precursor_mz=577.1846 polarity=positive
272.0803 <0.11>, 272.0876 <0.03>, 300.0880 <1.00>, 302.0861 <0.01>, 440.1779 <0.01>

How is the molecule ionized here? [2M+Na]+
Theoretical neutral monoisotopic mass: 277.0975
Empirical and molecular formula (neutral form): C12H12FN5O2
Instrument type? Bruker timsTOF Pro 2
Collision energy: 40 eV
CCS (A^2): 205.8
